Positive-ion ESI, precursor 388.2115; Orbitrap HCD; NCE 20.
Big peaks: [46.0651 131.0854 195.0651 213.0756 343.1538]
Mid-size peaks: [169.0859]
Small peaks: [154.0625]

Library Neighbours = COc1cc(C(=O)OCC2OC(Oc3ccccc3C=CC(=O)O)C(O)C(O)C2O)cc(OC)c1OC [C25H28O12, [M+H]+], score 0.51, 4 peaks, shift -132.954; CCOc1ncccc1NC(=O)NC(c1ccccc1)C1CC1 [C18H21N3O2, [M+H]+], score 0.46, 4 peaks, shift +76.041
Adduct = [M+H]+
Candidate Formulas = C22H29NO5 (-0.9 ppm), C23H33NS2 (-3.1 ppm), C17H32F3NO3S (-3.3 ppm), C15H26F5N5O (-3.9 ppm); 27 CHNOPSFCl formulas within 5 ppm
Formula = C22H29NO5
Precursor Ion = C22H30NO5+
Class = Benzene and substituted derivatives / Benzoic acids and derivatives
Smiles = CCC(COC(=O)c1cc(OC)c(OC)c(OC)c1)(c1ccccc1)N(C)C
Name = 2-(dimethylamino)-2-phenylbutyl 3,4,5-trimethoxybenzoate
